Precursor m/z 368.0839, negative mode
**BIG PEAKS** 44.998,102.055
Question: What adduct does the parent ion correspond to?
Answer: [M+Cl]-
Question: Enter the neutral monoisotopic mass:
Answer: 333.1147
Question: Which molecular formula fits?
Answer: C16H19N3O3S
Question: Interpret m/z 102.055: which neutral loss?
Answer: C12H11ClN2OS
Question: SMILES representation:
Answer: NC(=O)C1(O)CCN(C(=O)CCc2nc3ccccc3s2)CC1
Question: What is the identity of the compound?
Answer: 1-[3-(1,3-benzothiazol-2-yl)propanoyl]-4-hydroxypiperidine-4-carboxamide
Question: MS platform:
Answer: Orbitrap ID-X
Question: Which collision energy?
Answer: NCE 60%
